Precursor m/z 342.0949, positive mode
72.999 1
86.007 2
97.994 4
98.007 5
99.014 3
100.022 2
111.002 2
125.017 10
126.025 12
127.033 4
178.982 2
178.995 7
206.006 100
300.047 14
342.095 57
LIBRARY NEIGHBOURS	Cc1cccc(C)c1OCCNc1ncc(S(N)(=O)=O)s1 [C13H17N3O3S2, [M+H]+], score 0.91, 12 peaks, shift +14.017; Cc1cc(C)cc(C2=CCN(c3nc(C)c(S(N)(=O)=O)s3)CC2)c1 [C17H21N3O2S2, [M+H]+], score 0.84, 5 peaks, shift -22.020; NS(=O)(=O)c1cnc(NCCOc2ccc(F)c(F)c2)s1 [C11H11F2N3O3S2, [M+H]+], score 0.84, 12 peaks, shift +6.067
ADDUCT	[M+H]+
NEUTRAL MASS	341.0868
FORMULA	C14H19N3O3S2
FRAGMENTS	300.047 C11H14N3O3S2+, 126.025 C5H6N2S+, 125.017 C5H5N2S+
SMILES	O=S(N)(=O)c1cnc(NCCOc2ccccc2C(C)C)s1
INSTRUMENT	Bruker timsTOF Pro 2
COLLISION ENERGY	stepped 20/40/60 eV
CCS	182.3
